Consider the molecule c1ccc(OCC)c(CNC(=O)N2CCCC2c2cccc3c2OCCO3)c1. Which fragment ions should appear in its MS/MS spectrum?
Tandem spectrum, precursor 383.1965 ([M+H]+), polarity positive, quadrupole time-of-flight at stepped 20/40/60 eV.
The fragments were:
mz, Rel. Int., Ion
70.065, 57, C4H8N+
91.055, 413, C7H7+
107.050, 101, C7H7O+
107.086, 103, C8H11+
113.072, 142, C5H9N2O+
117.071, 93, C9H9+
135.081, 999, C9H11O+
149.061, 226, C9H9O2+
163.040, 525, 
174.068, 97, C11H10O2+
189.092, 381, C12H13O2+
204.103, 57, C12H14NO2+
206.119, 62, C12H16NO2+
232.098, 271, C13H14NO3+
366.171, 54, C22H24NO4+
383.197, 487, C22H27N2O4+
